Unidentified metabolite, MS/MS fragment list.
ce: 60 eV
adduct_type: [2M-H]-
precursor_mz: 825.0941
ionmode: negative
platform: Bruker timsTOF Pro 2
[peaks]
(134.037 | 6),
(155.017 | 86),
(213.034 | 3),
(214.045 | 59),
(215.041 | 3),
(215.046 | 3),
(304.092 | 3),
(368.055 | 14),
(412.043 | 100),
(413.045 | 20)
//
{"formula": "C19H15N3O4S2", "smiles": "Cc1ccc(C(=O)O)cc1S(=O)(=O)Nc1ccc(-c2cn3ccsc3n2)cc1"}
